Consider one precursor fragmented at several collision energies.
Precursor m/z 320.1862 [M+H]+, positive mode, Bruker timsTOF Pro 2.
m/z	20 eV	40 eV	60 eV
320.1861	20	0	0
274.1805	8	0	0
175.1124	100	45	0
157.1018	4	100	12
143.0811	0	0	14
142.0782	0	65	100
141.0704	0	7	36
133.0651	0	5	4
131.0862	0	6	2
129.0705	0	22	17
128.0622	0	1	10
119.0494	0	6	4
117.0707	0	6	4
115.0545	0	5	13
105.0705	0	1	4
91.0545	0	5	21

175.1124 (C12H15O+) rules the low-energy spectrum, and 142.0782 (C11H10+) rules the high-energy one.
Determine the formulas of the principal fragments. 175.1124 C12H15O+; 157.1018 C12H13+; 142.0782 C11H10+; 141.0704 C11H9+; 129.0705 C10H9+; 91.0545 C7H7+. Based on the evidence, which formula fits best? C18H25NO4. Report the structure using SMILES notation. C1CN(C(=O)c2ccccc2CC(C)(C)C)CC(C)(C(=O)O)O1.
